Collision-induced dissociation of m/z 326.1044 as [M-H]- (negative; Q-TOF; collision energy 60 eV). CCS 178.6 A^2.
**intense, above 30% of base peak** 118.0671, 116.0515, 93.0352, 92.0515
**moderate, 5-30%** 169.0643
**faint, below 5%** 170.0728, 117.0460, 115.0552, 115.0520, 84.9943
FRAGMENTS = 118.0671 C8H8N-; 93.0352 C6H5O-; 92.0515 C6H6N-
FORMULA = C18H17NO5
GROUPS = carboxylic acid; amide; benzene ring; morpholine
SMILES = O=C(O)C1CN(C(=O)c2ccccc2Oc2ccccc2)CCO1
